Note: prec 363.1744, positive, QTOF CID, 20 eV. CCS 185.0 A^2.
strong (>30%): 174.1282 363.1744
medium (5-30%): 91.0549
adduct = [M+H]+
formula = C19H26N2O3S
fragments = 174.1282 C12H16N+, 91.0549 C7H7+
groups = tertiary amine, sulfonamide, benzene ring, piperidine, furan
smiles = Cc1cc(S(=O)(=O)N(C)C2CCN(Cc3ccccc3)CC2)c(C)o1
